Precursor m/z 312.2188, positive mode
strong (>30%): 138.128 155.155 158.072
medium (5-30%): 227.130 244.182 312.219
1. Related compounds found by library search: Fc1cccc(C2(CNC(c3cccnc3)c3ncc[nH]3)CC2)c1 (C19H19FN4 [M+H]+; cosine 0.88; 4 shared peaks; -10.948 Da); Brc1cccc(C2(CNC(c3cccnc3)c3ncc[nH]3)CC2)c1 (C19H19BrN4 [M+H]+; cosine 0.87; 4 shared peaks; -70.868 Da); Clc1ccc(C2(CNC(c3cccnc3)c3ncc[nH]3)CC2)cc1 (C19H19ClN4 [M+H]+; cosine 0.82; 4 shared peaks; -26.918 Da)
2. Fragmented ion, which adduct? [M+H]+
3. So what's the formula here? C18H25N5
4. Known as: N-[(1H-imidazol-2-yl)(pyridin-3-yl)methyl]-3-(piperidin-1-yl)cyclobutan-1-amine
5. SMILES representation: n1cc[nH]c1C(NC1CC(N2CCCCC2)C1)c1cccnc1
6. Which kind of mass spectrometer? Bruker timsTOF Pro 2
7. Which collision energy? 20 eV
8. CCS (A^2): 184.3
